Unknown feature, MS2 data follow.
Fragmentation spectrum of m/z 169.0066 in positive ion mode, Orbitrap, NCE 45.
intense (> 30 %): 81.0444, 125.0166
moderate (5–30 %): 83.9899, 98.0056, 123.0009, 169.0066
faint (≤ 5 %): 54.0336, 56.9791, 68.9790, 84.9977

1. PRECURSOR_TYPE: [M+H]+
2. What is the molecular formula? C6H4N2O2S
3. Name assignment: IMIDAZO[2,1-B]THIAZOLE-2-CARBOXYLIC ACID
4. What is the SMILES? O=C(O)c1cn2ccnc2s1
